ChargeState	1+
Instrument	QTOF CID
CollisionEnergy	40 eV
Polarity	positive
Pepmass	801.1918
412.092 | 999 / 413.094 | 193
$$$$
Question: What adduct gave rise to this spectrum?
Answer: [2M+Na]+
Question: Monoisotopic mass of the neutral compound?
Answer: 389.1021
Question: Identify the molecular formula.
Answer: C16H18F3N3O3S
